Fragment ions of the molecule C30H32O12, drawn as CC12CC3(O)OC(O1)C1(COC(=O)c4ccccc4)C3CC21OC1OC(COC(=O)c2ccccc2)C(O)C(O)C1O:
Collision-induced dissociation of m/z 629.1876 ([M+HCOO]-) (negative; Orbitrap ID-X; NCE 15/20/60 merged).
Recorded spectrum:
DOMINANT (above 30% of base peak):
121.0291
INTERMEDIATE (5-30%):
553.1715 431.1344 165.0550
MINOR (below 5%):
583.1825 135.0451
